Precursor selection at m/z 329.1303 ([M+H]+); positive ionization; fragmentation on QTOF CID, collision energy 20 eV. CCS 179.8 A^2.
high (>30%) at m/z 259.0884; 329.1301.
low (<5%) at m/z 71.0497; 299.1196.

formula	C18H17FN2O3
smiles	O=C(c1ccnc(OC2CCOC2)c1)N1CCc2c(F)cccc21
